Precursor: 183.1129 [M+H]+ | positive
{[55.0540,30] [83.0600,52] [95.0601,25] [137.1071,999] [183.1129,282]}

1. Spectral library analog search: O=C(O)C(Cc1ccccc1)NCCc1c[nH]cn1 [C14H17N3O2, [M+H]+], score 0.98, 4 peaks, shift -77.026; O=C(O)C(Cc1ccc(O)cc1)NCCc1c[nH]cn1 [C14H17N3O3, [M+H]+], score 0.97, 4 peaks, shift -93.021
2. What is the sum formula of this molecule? C9H14N2O2
3. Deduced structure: Cc1cnn(C(C(=O)O)C(C)C)c1
4. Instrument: Orbitrap ID-X
5. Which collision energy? 20% (normalized)
